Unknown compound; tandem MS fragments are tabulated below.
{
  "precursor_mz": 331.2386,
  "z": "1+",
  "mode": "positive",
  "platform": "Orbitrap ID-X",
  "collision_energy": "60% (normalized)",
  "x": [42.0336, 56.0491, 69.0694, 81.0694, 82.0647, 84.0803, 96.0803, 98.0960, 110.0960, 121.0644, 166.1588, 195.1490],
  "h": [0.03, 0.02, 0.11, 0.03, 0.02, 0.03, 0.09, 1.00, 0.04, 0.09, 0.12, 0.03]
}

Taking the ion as [M+H]+, the neutral mass is 331.2386 - 1.0073 = 330.2313 Da.
We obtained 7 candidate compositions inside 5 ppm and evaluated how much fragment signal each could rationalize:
C13H30N8S -0.3 ppm, 92%
C17H31FN2O3 -1.7 ppm, 94%
C20H30N2O2 +1.8 ppm, 100%
C18H35O3P -3.2 ppm, 8%
C15H31ClN6 +4.4 ppm, 92%
C20H30N2O2 was retained as the molecular formula: +1.8 ppm, RDBE 7, best fragment agreement.
Fragment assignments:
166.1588 C11H20N+, loss of C9H11NO2
121.0644 C8H9O+, loss of C12H22N2O
110.0960 C7H12N+, loss of C13H19NO2
98.0960 C6H12N+, loss of C14H19NO2
96.0803 C6H10N+, loss of C14H21NO2
84.0803 C5H10N+, loss of C15H21NO2; tetrahydropyridinium (piperidine type)
69.0694 C5H9+, loss of C15H22N2O2
Suggested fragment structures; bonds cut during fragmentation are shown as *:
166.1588 *CC1CCN(C2CCCC2)CC1
121.0644 *COc1cccc(C)c1
69.0694 *C1CCCC1
In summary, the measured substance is Cc1cccc(OCC(=O)NCC2CCN(C3CCCC3)CC2)c1, of composition C20H30N2O2.
